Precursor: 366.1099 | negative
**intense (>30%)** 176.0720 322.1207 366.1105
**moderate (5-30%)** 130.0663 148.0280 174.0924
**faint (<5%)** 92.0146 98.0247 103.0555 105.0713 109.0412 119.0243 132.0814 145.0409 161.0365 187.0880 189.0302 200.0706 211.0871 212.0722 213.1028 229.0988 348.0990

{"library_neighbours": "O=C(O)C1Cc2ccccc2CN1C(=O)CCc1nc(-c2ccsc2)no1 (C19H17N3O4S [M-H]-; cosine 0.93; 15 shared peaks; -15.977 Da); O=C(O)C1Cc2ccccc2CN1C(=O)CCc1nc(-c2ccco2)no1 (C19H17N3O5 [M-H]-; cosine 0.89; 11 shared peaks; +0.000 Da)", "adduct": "[M-H]-", "formula": "C19H17N3O5", "name": "2-{3-[3-(furan-3-yl)-1,2,4-oxadiazol-5-yl]propanoyl}-1,2,3,4-tetrahydroisoquinoline-3-carboxylic acid", "smiles": "O=C(O)C1Cc2ccccc2CN1C(=O)CCc1nc(-c2ccoc2)no1", "instrument": "Bruker timsTOF Pro 2", "collision_energy": "20/40/60 eV combined", "ccs": "193.8"}
